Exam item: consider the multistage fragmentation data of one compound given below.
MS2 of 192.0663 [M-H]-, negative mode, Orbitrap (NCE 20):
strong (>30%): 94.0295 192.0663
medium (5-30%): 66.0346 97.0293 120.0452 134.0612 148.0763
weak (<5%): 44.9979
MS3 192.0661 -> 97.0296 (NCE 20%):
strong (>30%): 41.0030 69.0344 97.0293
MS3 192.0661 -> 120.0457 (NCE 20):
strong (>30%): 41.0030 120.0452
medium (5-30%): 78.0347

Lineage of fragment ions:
C10H10NO3- -(C3H4O2)-> C7H6NO-
- Give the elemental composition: C10H11NO3
- 2D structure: O=C(O)c1ccnc(C2CCCO2)c1
